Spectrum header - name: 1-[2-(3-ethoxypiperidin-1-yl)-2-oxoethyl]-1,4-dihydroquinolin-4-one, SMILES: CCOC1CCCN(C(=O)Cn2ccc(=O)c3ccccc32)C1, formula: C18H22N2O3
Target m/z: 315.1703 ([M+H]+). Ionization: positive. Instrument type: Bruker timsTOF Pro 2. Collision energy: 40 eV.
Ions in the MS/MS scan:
70.0652;12 C4H8N+,
80.0494;12 C5H6N+,
82.0651;100 C5H8N+,
84.0807;37 C5H10N+,
96.0811;28 C6H10N+,
98.0967;84 C6H12N+,
99.0809;6 C6H11O+,
112.1124;6 C7H14N+,
128.1077;18 C7H14NO+,
142.1230;70 C8H16NO+,
158.0606;89 C10H8NO+,
160.0752;7 C10H10NO+,
170.1179;9 C9H16NO2+,
186.0556;23 C11H8NO2+,
315.1703;57 C18H23N2O3+
Collision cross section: 172.6
